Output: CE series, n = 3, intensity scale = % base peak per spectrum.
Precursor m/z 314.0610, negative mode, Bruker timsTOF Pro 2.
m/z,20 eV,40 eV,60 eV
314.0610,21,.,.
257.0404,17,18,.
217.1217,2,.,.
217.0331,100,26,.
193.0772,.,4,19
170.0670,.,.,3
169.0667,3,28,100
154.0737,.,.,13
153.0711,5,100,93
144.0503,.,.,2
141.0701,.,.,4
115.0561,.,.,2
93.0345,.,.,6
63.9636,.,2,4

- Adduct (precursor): [M-H]-
- Formula: C15H13N3O3S
- Structure, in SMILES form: Cc1nc(NS(=O)(=O)c2ccc(-c3ccccc3)cc2)no1
